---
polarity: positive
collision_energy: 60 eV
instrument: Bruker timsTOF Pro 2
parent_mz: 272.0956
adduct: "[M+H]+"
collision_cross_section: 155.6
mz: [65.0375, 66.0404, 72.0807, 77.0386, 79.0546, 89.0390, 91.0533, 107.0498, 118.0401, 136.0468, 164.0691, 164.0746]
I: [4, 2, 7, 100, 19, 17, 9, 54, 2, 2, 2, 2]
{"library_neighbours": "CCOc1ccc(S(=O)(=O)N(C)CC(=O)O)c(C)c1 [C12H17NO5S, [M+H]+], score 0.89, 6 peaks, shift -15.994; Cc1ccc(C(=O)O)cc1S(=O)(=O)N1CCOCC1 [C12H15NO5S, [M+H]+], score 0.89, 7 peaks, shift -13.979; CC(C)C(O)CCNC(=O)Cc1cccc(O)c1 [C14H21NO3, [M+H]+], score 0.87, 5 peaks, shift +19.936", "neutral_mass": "271.0878", "candidate_formulas": "C12H17NO4S (+1.8 ppm), C13H10FN5O (+5.1 ppm), C13H18FNS2 (+6.8 ppm), C10H20ClFNO2P (-7.7 ppm), C12H18ClN3S (-9.9 ppm); 23 CHNOPSFCl formulas within 10 ppm", "formula": "C12H17NO4S", "fragments": "107.0498 C7H7O+, 91.0533 C7H7+, 89.0390 C7H5+, 79.0546 C6H7+, 77.0386 C6H5+, 72.0807 C4H10N+", "groups": "carboxylic acid, sulfonamide, benzene ring", "smiles": "CCN(CC)S(=O)(=O)c1cc(C(=O)O)ccc1C"}
